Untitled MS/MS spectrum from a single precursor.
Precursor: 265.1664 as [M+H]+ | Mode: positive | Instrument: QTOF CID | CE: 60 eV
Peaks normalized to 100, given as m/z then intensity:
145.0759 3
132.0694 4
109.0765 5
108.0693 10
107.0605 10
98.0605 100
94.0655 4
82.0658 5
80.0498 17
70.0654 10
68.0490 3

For [M+H]+ the neutral molecule weighs 265.1664 - 1.0073 = 264.1591.
Q: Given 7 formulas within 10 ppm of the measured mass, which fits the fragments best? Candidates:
C13H20N4O2 +1.9 ppm, 100%
C10H21FN4O3 -2.4 ppm, 77%
C8H21ClN8 +5.1 ppm, 69%
Fragment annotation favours C13H20N4O2, with a +1.9 ppm error and RDBE of 6.
Working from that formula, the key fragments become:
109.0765 C6H9N2+, loss of C7H12N2O2
108.0693 C6H8N2+, loss of C7H13N2O2
107.0605 C6H7N2+, loss of C7H14N2O2
98.0605 C5H8NO+, loss of C8H13N3O
82.0658 C5H8N+, loss of C8H13N3O2
80.0498 C5H6N+, loss of C8H15N3O2
70.0654 C4H8N+, loss of C9H13N3O2; pyrrolinium (proline/pyrrolidine immonium)
Likely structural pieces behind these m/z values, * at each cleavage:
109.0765 *Cc1ncc(C)cn1
108.0693 *Cc1ncc(C)cn1
107.0605 *Cc1ncc(C)cn1
The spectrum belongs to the C13H20N4O2 compound COCC1(C(N)=O)CCCN1Cc1ncc(C)cn1.
